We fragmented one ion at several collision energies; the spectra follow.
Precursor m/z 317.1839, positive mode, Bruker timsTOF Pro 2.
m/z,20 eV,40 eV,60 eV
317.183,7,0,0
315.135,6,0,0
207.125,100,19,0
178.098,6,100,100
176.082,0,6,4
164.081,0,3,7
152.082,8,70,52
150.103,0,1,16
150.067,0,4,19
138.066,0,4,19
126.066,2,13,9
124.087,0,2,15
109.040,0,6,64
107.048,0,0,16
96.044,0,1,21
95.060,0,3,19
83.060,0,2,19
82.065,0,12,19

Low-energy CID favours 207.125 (C10H15N4O+), whereas high-energy CID favours 178.098 (C9H12N3O+).
adduct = [M+H]+
fragments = 207.125 C10H15N4O+; 178.098 C9H12N3O+; 152.082 C7H10N3O+; 150.103 C8H12N3+; 150.067 C7H8N3O+; 138.066 C6H8N3O+; 126.066 C5H8N3O+; 124.087 C6H10N3+
formula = C14H20N8O
smiles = COc1ccnc(N2CCN(Cc3nnnn3C3CC3)CC2)n1
